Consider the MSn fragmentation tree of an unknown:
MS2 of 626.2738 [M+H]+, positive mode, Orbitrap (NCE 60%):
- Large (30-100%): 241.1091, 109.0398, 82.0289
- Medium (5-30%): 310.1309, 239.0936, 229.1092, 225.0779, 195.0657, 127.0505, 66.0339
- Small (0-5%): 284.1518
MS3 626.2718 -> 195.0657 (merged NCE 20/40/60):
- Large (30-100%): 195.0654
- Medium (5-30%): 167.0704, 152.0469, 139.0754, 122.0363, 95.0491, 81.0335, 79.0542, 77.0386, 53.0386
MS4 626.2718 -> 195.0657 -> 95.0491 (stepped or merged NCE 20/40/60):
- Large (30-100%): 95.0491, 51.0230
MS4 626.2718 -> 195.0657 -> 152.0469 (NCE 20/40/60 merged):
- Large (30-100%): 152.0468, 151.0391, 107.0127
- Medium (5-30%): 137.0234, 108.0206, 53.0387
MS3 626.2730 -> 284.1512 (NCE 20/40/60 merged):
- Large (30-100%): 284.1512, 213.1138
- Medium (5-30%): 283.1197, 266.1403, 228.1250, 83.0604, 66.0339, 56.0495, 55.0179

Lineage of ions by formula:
C33H36N7O6+ -(C23H25N7O2)-> C10H11O4+ -(C2H3O)-> C8H8O3+
C33H36N7O6+ -(C18H18N2O5)-> C15H18N5O+
Suggest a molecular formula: C33H35N7O6. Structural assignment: C=CC(=O)Nc1cc(Nc2ncc(C(=O)Nc3cc(NC(=O)c4cc(OC)c(OC)c(OC)c4)ccc3C)c(NC)n2)ccc1C. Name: CHMFL-BMX-078.
